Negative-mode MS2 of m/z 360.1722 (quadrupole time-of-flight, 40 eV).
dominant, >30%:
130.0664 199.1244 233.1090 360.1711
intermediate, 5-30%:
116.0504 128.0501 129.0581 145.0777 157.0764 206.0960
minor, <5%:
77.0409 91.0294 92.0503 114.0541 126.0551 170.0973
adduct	[M-H]-
formula	C22H23N3O2
smiles	Cc1ccccc1-c1nn(-c2ccccc2)cc1CN1CCC(C(=O)O)C1
name	1-{[3-(2-methylphenyl)-1-phenyl-1H-pyrazol-4-yl]methyl}pyrrolidine-3-carboxylic acid
